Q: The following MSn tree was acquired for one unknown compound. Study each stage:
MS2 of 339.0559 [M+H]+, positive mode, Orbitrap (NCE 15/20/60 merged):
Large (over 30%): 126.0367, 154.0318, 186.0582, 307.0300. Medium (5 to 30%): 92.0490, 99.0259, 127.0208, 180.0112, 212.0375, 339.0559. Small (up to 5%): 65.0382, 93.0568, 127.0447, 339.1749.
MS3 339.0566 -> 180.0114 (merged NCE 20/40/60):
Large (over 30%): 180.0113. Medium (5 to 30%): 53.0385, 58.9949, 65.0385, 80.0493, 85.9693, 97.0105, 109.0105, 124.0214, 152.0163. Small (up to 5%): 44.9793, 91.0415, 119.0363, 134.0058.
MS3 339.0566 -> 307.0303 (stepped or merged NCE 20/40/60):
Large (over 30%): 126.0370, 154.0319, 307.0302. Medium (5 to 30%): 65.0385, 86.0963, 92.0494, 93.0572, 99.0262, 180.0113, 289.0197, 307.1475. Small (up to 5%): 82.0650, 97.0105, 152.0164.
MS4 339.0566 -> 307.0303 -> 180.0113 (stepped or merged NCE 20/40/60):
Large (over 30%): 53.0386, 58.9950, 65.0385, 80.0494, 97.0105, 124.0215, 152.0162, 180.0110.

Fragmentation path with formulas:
C15H16ClN2O3S+ -(C7H10ClNO)-> C8H6NO2S+
C15H16ClN2O3S+ -(CH4O)-> C14H12ClN2O2S+ -(C6H6ClN)-> C8H6NO2S+
FORMULA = C15H15ClN2O3S
SMILES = c1(NC(=O)Nc2sc(C)c(C)c2C(=O)OC)cccc(Cl)c1
